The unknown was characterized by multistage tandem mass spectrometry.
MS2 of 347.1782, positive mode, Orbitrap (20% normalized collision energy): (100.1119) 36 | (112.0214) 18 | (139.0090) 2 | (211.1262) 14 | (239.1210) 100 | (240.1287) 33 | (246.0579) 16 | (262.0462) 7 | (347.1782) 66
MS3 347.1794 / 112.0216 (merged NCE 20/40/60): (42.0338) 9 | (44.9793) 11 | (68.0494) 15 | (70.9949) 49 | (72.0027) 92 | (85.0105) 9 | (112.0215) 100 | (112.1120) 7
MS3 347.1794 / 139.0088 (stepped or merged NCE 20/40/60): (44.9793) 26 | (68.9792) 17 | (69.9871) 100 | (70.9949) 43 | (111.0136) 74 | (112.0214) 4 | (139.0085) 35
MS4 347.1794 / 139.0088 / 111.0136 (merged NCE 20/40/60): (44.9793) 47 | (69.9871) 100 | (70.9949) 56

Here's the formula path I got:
C19H27N2O2S+, minus C14H21NO2 gives C5H6NS+
C19H27N2O2S+, minus C13H22NO gives C6H5NOS+, minus CO gives C5H5NS+
adduct: [M+H]+
formula: C19H26N2O2S
smiles: CCCN(CCC)C(=O)c1sc(COc2ccc(C)cc2)nc1C
name: 4-methyl-2-[(4-methylphenoxy)methyl]-N,N-dipropyl-1,3-thiazole-5-carboxamide
